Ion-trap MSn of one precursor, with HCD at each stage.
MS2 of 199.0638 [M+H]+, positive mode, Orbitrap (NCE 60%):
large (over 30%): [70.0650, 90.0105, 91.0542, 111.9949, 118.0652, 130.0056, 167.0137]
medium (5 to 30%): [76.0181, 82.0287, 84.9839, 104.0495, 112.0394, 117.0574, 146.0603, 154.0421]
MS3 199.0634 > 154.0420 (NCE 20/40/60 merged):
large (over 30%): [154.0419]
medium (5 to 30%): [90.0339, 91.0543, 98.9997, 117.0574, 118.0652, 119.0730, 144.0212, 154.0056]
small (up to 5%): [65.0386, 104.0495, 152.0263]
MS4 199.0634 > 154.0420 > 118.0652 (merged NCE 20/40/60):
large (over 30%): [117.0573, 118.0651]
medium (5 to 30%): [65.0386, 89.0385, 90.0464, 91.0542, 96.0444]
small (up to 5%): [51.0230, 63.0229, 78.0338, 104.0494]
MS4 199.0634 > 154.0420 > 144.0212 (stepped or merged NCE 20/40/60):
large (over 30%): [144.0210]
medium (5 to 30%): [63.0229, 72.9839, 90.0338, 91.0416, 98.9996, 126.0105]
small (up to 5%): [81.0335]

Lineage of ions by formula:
C9H12ClN2O+ -(CH3NO)-> C8H9ClN+ -(ClH)-> C8H8N+
Molecular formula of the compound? C9H11ClN2O. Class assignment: Ethers. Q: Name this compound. Tebanicline. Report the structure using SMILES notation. Clc1ccc(OCC2CCN2)cn1.
